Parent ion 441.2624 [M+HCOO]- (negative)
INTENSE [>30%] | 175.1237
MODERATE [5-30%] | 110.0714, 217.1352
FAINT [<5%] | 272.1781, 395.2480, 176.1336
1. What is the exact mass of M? 396.2638
2. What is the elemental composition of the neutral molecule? C22H32N6O
3. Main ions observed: 217.1352 C13H17N2O-, 175.1237 C11H15N2-, 110.0714 C5H8N3-
4. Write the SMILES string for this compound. Cc1cc(N2CCCC(NC(=O)c3ccnc(N4CCCC(C)C4)c3)C2)n(C)n1
5. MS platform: Bruker timsTOF Pro 2
6. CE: 60 eV
7. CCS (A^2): 219.4
